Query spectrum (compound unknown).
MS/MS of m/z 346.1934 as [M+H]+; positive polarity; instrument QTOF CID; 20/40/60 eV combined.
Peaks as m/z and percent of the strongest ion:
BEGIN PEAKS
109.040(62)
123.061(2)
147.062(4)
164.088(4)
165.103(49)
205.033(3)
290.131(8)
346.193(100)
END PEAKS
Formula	C19H24FN3O2
Smiles	c1cc(F)ccc1C1CC(O)CN1C(=O)c1cnn(CC(C)C)c1C
